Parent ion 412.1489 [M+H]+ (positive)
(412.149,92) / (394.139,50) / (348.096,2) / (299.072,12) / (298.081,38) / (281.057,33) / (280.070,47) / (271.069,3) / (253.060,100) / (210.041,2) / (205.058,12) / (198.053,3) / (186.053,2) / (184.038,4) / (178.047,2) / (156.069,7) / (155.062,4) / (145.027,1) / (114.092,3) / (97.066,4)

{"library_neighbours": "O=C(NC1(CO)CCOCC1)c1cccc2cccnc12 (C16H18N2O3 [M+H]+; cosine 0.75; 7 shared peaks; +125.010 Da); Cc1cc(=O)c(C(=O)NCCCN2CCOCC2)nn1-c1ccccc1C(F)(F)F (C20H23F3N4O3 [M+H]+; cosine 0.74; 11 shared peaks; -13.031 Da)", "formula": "C19H20F3N3O4", "fragments": "394.139 C19H19F3N3O3+, 280.070 C13H9F3N3O+, 253.060 C12H8F3N2O+", "neutral_losses": "H2O (water) to 394.139", "smiles": "Cc1cc(=O)c(C(=O)NC2(CCO)CCOC2)nn1-c1cccc(C(F)(F)F)c1", "instrument": "Bruker timsTOF Pro 2", "collision_energy": "stepped 20/40/60 eV", "ccs": "192.8"}
